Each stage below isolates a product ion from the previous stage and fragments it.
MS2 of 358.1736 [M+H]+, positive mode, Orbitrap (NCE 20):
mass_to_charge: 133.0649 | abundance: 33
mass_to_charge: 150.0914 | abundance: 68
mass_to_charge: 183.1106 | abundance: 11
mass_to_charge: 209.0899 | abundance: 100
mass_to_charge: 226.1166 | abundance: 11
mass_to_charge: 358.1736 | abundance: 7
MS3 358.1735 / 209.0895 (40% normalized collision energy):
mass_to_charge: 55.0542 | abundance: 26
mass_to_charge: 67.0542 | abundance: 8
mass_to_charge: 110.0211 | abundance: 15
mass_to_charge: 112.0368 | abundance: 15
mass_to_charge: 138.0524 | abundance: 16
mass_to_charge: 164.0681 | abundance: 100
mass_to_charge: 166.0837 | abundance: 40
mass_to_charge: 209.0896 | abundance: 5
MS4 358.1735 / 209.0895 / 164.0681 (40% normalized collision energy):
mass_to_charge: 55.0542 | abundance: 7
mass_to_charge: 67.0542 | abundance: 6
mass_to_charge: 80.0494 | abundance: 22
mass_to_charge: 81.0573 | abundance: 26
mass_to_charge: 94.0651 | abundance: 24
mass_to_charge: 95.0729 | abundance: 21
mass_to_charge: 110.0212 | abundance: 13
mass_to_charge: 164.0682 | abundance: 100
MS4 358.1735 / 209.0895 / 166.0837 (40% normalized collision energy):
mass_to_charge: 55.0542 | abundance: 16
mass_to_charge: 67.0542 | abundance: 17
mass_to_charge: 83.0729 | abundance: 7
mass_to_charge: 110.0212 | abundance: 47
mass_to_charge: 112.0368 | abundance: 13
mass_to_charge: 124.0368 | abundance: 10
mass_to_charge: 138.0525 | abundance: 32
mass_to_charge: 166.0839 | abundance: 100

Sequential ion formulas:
C17H23F3N3O2+, minus C9H11NO gives C8H12F3N2O+, minus CH3NO gives C7H9F3N+
C17H23F3N3O2+, minus C9H11NO gives C8H12F3N2O+, minus CHNO gives C7H11F3N+
What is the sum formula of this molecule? C17H22F3N3O2
Which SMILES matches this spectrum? O=C(NCC1CCN(CC(F)(F)F)C1)NC1c2ccccc2CC1O
